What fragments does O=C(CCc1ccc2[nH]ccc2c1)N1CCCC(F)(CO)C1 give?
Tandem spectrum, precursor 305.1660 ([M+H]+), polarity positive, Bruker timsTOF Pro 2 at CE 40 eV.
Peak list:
mz 84.081 intens 4 = C5H10N+ / mz 96.081 intens 16 = C6H10N+ / mz 114.092 intens 10 = C6H12NO+ / mz 130.066 intens 100 = C9H8N+ / mz 134.098 intens 11 = C6H13FNO+ / mz 144.081 intens 3 = C7H11FNO+
